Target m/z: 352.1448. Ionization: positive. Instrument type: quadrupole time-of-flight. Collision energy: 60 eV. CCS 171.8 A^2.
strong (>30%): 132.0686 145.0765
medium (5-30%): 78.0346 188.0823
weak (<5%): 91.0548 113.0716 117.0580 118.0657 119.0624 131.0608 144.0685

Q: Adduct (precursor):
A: [M+H]+
Q: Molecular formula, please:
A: C15H21N5O3S
Q: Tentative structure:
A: C(Cc1cn2ccccc2n1)NC(=O)N1CCN(S(C)(=O)=O)CC1
